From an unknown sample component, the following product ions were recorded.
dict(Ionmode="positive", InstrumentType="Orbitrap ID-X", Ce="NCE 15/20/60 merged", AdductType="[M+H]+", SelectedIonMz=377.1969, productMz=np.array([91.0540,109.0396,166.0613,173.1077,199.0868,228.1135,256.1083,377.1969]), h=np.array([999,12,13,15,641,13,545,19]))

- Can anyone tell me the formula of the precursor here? C22H25N4O2+
- Give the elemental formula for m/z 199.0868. C12H11N2O+
- What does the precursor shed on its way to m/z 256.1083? C8H11N
- Neutral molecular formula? C22H24N4O2
- Functional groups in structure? amide, benzene ring, pyrazole
- SMILES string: c1cc(C)c(NC(=O)CNC(=O)c2cnn(Cc3ccccc3)c2C)c(C)c1
